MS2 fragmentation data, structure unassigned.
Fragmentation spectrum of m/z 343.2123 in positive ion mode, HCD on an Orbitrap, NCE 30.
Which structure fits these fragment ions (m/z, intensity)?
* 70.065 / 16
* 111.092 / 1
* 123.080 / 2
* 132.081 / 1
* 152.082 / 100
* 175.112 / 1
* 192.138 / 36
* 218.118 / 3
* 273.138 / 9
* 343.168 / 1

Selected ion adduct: [M+H]+. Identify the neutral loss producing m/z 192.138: C7H9N3O. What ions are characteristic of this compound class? 70.065 = pyrrolinium (proline/pyrrolidine immonium). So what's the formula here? C19H26N4O2. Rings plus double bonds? 9. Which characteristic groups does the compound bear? methoxy; urea; benzene ring; pyrrolidine; pyrazole. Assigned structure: CCc1cc(NC(=O)N2CCCC2Cc2cccc(OC)c2)n(C)n1.
